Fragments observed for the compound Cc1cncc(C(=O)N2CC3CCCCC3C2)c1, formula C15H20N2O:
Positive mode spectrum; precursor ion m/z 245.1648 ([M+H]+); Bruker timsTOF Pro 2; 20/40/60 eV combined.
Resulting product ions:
<peak_mz>67.054 92.049 93.057 94.065 95.085 122.060 124.112 245.165</peak_mz>
<h>3 3 5 19 3 65 11 100</h>
